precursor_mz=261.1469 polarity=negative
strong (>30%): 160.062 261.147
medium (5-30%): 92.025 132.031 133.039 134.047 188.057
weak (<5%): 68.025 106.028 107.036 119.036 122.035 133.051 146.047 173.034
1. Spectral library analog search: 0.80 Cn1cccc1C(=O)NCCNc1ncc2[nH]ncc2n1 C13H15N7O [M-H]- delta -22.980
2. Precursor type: [M-H]-
3. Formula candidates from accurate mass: C12H18N6O (-0.1 ppm), C14H21F3O (-1.0 ppm), C12H26N2S2 (+1.7 ppm), C7H18F4N6 (+4.8 ppm); 7 CHNOPSFCl formulas within 5 ppm
4. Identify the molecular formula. C12H18N6O
5. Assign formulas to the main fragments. 188.057 C8H6N5O-; 173.034 C7H3N5O-; 160.062 C7H6N5-; 134.047 C5H4N5-; 133.039 C5H3N5-; 132.031 C5H2N5-; 119.036 C5H3N4-
6. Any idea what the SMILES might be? CC(Nc1ncnc2nc[nH]c12)C(=O)NC(C)(C)C
7. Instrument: Orbitrap ID-X
8. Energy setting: NCE 20/45/60 merged
